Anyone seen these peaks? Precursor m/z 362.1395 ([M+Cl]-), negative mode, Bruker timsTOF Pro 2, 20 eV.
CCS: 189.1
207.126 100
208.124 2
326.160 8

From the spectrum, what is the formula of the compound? C17H21N5O2
Fragment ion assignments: 326.160 C17H20N5O2-; 207.126 C10H15N4O-
Losses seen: ClH (hydrogen chloride) to 326.160
Please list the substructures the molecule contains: amide, urea, benzene ring, piperidine, pyrazole
Tentative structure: Cn1cc(NC(=O)C2CCCN(C(=O)Nc3ccccc3)C2)cn1
